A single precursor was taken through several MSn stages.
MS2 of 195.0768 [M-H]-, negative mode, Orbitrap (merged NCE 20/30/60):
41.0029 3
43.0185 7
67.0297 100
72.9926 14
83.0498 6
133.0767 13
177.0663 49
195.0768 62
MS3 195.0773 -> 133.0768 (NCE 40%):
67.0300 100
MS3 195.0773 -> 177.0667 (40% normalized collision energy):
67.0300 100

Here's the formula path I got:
C9H11N2O3- -(CH2O3)-> C8H9N2-
C9H11N2O3- -(H2O)-> C9H9N2O2-
- Provide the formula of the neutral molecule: C9H12N2O3
- Any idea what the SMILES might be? OC(=O)C1CCC(Cn2ccnc2)O1
